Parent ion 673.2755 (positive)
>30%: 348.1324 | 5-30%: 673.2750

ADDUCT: [2M+Na]+
FORMULA: C18H19N3O3
INSTRUMENT: Bruker timsTOF Pro 2
COLLISION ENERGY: 20 eV
CCS: 247.4
